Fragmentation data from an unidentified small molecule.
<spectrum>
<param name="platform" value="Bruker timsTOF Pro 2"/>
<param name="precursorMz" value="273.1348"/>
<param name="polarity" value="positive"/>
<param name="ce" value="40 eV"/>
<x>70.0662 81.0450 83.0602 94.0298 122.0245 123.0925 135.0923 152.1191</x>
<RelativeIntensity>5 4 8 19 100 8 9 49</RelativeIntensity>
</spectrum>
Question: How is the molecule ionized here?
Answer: [M+H]+
Question: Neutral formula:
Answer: C14H16N4O2
Question: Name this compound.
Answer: 3-[3-(1H-pyrazol-5-yl)piperidine-1-carbonyl]pyridin-2-ol
Question: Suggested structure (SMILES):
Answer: O=C(c1ccc[nH]c1=O)N1CCCC(c2ccn[nH]2)C1
